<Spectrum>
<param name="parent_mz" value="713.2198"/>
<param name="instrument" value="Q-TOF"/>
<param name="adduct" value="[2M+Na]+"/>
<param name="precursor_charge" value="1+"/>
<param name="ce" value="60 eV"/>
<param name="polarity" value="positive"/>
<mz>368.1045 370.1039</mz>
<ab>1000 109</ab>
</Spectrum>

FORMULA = C17H19N3O3S
PRECURSOR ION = C34H38N6NaO6S2+
